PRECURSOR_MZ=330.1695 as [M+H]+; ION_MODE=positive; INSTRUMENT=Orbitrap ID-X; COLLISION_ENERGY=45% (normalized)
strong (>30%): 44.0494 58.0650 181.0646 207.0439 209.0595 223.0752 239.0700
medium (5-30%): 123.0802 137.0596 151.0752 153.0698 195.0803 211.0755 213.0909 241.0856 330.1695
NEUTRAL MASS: 329.1627
PRECURSOR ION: C19H24NO4+
FRAGMENTS: 239.0700 C15H11O3+, 223.0752 C15H11O2+, 213.0909 C14H13O2+, 209.0595 C14H9O2+, 207.0439 C14H7O2+, 181.0646 C13H9O+, 58.0650 C3H8N+, 44.0494 C2H6N+
FORMULA: C19H23NO4
RDBE: 9
CLASS: Morphinans
GROUPS: ketone, phenol, methoxy, tertiary amine, benzene ring, piperidine
SMILES: COc1ccc2c(c1O)C13CCN(C)C(C2)C1C=C(OC)C(=O)C3
NAME: Sinomenine
